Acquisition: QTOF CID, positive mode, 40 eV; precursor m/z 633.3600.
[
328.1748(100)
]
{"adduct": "[2M+Na]+", "formula": "C15H23N5O2", "fragments": "328.1748 C15H23N5NaO2+"}
